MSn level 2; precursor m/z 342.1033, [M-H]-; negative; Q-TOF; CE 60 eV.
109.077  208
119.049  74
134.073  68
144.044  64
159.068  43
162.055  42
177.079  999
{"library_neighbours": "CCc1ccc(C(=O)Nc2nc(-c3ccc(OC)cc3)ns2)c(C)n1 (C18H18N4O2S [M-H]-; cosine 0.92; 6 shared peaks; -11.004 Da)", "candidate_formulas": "C16H17N5O2S (+0.8 ppm), C13H24ClFNO4P (-2.8 ppm), C9H17F3N7O2P (-8.1 ppm), C10H17ClF3N7O (-8.6 ppm), C16H22FNO2S2 (+8.7 ppm); 70 CHNOPSFCl formulas within 10 ppm", "formula": "C16H17N5O2S", "rdbe": "11", "smiles": "c1cc(OC)ccc1-c1nsc(NC(=O)c2c(C)nn(C)c2C)n1"}
